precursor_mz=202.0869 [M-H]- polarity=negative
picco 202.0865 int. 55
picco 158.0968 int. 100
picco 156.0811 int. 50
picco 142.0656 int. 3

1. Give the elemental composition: C12H13NO2
2. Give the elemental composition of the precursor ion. C12H12NO2-
3. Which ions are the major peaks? 158.0968 C11H12N-, 156.0811 C11H10N-
4. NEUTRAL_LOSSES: CO2 (carbon dioxide) to 158.0968; CH2O2 (formic acid (or H2O + CO)) to 156.0811
5. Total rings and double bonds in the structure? 7
6. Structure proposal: CC1=Nc2cccc(C(=O)O)c2C1(C)C
7. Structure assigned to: 2,3,3-trimethyl-3H-indole-4-carboxylic acid
8. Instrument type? Orbitrap ID-X
9. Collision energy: NCE 20%
